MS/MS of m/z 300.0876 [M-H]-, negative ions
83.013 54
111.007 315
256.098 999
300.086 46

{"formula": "C16H15NO5", "fragments": "256.098 C15H14NO3-; 111.007 C5H3O3-; 83.013 C4H3O2-", "neutral_losses": "CO2 (carbon dioxide) to 256.098", "smiles": "O=C(O)c1coc(C(=O)N2CCOCC2c2ccccc2)c1", "instrument": "Bruker timsTOF Pro 2", "collision_energy": "20 eV", "ccs": "195.0"}
